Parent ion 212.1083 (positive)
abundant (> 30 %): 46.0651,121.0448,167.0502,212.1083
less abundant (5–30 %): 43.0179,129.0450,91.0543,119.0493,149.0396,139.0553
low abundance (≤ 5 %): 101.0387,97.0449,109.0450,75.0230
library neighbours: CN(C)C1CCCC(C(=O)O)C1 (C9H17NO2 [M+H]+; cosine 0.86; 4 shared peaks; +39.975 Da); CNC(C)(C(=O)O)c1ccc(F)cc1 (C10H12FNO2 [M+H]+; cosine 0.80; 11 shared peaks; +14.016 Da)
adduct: [M+H]+
neutral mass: 211.1009
formula: C11H14FNO2
fragments: 167.0502 C9H8FO2+; 149.0396 C9H6FO+; 139.0553 C8H8FO+; 121.0448 C8H6F+; 119.0493 C8H7O+; 101.0387 C8H5+; 46.0651 C2H8N+; 43.0179 C2H3O+
smiles: CN(C)C(C)(C(=O)O)c1ccc(F)cc1
name: 2-(dimethylamino)-2-(4-fluorophenyl)propanoic acid
instrument: Orbitrap ID-X
collision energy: stepped or merged NCE 15/20/60
